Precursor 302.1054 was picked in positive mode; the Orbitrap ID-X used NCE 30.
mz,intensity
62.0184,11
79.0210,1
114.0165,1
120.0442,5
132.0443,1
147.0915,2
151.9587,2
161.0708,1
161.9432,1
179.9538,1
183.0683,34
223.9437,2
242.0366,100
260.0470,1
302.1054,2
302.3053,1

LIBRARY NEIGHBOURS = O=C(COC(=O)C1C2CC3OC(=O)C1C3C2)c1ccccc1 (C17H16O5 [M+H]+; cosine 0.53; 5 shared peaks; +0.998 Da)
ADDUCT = [M+H]+
CANDIDATE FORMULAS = C11H21F2NO2S2 (-0.2 ppm), C16H16ClN3O (-0.2 ppm), C13H19NO5S (-0.9 ppm); 16 CHNOPSFCl formulas within 5 ppm
FORMULA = C16H16ClN3O
PRECURSOR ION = C16H17ClN3O+
GROUPS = lactam; aniline nitrogen; benzene ring; aryl chloride
SMILES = CN1C(=O)c2ccccc2NC(c2ccccc2Cl)N1C
